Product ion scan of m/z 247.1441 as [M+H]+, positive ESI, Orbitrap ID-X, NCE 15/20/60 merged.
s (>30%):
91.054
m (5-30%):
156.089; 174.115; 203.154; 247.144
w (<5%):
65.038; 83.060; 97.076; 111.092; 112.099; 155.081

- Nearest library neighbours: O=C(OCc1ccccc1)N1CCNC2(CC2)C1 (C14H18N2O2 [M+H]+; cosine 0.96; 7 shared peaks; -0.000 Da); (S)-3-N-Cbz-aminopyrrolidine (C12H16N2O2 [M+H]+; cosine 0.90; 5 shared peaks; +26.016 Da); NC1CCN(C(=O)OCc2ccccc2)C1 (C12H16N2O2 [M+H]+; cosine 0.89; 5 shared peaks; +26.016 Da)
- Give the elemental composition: C14H18N2O2
- What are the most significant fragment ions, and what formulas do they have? 203.154 C13H19N2+, 174.115 C11H14N2+, 156.089 C7H12N2O2+, 91.054 C7H7+, 83.060 C4H7N2+
- Determine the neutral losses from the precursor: CO2 (carbon dioxide) to 203.154
- What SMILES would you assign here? O=C(OCc1ccccc1)N1CCNCC12CC2
